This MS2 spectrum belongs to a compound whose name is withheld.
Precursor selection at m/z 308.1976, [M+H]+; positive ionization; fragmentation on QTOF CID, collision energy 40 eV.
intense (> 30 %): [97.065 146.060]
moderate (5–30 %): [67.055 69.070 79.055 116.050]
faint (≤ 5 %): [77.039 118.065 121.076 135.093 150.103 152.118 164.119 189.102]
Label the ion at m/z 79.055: C6H7+
Formula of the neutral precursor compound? C16H25N3O3
Which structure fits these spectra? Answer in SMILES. COCC1(C(=O)N2CCC(c3ncc[nH]3)CC2)CCOCC1
